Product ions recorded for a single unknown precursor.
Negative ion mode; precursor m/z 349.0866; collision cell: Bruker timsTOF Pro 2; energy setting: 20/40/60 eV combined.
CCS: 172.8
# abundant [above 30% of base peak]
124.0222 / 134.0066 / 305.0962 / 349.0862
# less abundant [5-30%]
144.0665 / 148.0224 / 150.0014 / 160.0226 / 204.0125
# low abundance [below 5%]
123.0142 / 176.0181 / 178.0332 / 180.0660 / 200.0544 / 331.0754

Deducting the [M-H]- adduct from the precursor gives 349.0866 + 1.0073 = 350.0939 Da.
formula_candidates=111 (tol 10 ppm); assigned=C16H18N2O5S; error=+0.7 ppm; rdbe=9
Key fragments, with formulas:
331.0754 C16H15N2O4S-, loss of water (H2O)
305.0962 C15H17N2O3S-, loss of carbon dioxide (CO2)
204.0125 C10H6NO2S-, loss of C6H11NO3
160.0226 C9H6NS-, loss of C7H11NO5
150.0014 C7H4NOS-, loss of C9H13NO4
148.0224 C8H6NS-, loss of C8H11NO5
144.0665 C6H10NO3-, loss of C10H7NO2S
134.0066 C7H4NS-, loss of C9H13NO5
124.0222 C6H6NS-, loss of C10H11NO5
Rough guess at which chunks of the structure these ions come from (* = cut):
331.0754 *C(=O)CC1CN(C(=O)CC2Sc3ccccc3NC2=O)CCO1
305.0962 *CC1CN(C(=O)CC2Sc3ccccc3NC2=O)CCO1
204.0125 *C(=O)CC1Sc2ccccc2NC1=O
150.0014 *Sc1ccccc1NC(*)=O
The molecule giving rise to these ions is O=C(O)CC1CN(C(=O)CC2Sc3ccccc3NC2=O)CCO1 (C16H18N2O5S).
